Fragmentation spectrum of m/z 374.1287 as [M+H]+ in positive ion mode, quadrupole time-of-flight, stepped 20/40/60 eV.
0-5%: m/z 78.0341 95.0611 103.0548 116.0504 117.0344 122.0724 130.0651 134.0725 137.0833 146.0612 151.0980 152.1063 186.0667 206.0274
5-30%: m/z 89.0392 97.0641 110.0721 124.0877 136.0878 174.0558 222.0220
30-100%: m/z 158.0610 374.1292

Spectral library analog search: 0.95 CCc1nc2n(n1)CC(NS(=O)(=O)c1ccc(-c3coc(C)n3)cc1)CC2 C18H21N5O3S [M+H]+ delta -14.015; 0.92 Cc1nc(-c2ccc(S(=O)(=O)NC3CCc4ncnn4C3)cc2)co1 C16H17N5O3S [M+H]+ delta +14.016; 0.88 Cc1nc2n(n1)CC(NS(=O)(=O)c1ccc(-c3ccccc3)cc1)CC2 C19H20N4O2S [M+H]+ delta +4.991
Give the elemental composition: C17H19N5O3S
Which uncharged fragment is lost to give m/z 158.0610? C7H12N4O2S
What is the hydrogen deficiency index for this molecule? 11
SMILES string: O=S(=O)(NC1CCc2nc(C)nn2C1)c1ccc(-c2coc(C)n2)cc1
